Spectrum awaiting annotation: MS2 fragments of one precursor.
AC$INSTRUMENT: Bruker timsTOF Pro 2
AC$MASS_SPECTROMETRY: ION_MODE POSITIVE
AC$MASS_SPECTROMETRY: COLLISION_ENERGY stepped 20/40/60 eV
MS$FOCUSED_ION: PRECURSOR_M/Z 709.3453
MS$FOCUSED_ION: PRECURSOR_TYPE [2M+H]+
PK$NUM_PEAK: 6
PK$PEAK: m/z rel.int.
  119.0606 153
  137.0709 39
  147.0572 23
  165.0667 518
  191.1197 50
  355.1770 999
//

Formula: C19H22N4O3
Smiles: [nH]1cc(C(=O)N2CCN(c3ccc(C)cc3)C(=O)C2)c(C2CCOC2)n1
